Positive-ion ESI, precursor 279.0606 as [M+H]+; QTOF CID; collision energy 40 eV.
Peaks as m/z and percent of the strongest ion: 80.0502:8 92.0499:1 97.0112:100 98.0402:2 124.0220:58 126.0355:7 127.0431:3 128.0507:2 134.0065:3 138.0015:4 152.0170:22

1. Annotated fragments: 152.0170 C7H6NOS+; 127.0431 C6H6FNO+; 126.0355 C6H5FNO+; 124.0220 C6H6NS+
2. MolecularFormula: C13H11FN2O2S
3. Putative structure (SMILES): O=C(Nc1ccc(O)cc1F)c1scnc1C1CC1
